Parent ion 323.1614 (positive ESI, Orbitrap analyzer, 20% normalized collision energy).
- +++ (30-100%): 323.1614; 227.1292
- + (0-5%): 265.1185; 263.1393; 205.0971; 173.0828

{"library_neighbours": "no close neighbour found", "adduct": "[M+H]+", "formula": "C17H18N6O", "groups": "pyridine; piperidine; pyrimidine", "smiles": "c1cnc(OCC2CCCN(c3ncnc4ncccc34)C2)nc1"}
